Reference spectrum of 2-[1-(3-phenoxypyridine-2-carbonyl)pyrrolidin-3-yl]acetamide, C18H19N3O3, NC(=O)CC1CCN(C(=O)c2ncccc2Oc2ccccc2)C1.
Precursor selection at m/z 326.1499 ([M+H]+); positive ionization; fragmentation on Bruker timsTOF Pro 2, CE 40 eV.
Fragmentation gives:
115.054:0.051,142.065:0.079 (C10H8N+),163.048:0.084,170.060:0.096 (C11H8NO+),198.055:1.000 (C12H8NO2+)
Collision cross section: 174.8
